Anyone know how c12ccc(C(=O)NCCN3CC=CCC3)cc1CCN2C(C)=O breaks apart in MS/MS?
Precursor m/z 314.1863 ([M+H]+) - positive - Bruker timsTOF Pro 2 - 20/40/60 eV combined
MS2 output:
231.1133 100 C13H15N2O2+
146.0604 99 C9H8NO+
314.1867 44 C18H24N3O2+
188.0710 39 C11H10NO2+
118.0655 29 C8H8N+
189.1024 22 C11H13N2O+
117.0575 4 C8H7N+
91.0542 3 C7H7+
110.0968 2 C7H12N+
Ion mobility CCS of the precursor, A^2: 181.3
